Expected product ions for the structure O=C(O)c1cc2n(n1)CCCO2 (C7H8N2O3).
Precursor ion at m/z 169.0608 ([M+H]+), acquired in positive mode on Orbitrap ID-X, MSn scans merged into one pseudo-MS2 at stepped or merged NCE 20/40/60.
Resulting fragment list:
Large, 30-100%:
169.0605 [C7H9N2O3+]
Medium, 5-30%:
67.0288 [C3H3N2+]; 68.0128; 93.0445 [C5H5N2+]; 95.0237 [C4H3N2O+]; 151.0499 [C7H7N2O2+]
